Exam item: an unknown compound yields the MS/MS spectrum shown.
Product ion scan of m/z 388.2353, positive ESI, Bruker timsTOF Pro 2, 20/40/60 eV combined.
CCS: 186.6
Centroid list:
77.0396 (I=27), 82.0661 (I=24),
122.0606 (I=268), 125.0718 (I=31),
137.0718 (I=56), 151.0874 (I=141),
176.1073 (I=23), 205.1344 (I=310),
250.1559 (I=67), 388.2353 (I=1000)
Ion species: [M+H]+
Precursor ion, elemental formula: C20H30N5O3+
Top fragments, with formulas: 250.1559 C13H20N3O2+; 205.1344 C12H17N2O+; 151.0874 C8H11N2O+; 137.0718 C7H9N2O+; 125.0718 C6H9N2O+; 122.0606 C7H8NO+
What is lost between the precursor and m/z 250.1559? C7H10N2O
Molecular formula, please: C20H29N5O3
Rings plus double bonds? 9
Moieties: amide; methoxy; tertiary amine; urea; pyridine; piperidine
Write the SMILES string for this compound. COc1cccc(CN2CCC(N3C(=O)NC4CN(C(C)=O)CCC43)CC2)n1
